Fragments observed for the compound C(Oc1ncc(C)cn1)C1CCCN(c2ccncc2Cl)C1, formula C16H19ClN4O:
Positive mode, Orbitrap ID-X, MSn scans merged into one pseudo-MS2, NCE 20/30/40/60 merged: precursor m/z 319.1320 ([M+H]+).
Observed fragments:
55.054:4 69.070:3 78.034:3 84.984:3 111.055:3 139.006:3 141.021:15 155.037:94 167.037:4 207.069:4 209.084:100 319.132:53
